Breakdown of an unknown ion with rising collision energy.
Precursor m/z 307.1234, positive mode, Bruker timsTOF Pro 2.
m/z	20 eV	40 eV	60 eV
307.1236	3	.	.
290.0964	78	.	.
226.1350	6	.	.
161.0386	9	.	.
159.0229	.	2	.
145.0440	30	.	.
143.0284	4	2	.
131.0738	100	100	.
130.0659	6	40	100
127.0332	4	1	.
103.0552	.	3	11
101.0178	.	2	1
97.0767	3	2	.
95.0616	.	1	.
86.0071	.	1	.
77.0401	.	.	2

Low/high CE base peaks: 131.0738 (C9H9N+) / 130.0659 (C9H8N+).
adduct: [M+H]+
fragments: 290.0964 C14H16N3O2S+; 131.0738 C9H9N+; 130.0659 C9H8N+; 103.0552 C8H7+
formula: C14H18N4O2S
smiles: Cc1nc(S(=O)(=O)NC2Cc3ccccc3C2N)cn1C
